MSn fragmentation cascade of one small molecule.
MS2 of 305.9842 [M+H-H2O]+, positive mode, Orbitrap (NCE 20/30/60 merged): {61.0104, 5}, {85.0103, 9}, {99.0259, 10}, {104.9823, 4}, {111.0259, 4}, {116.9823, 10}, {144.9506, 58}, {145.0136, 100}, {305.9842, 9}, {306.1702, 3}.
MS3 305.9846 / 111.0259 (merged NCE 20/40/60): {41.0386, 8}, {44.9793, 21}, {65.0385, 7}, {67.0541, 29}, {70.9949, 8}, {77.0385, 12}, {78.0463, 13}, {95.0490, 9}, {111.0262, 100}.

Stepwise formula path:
C11H13ClNOS3+, minus C5H6ClNOS2 gives C6H7S+
{"formula": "C11H14ClNO2S3", "smiles": "O=C(NCC1(O)CSCCSC1)c1ccc(Cl)s1", "name": "5-Chloro-N-[(6-hydroxy-1,4-dithiepan-6-yl)methyl]thiophene-2-carboxamide"}
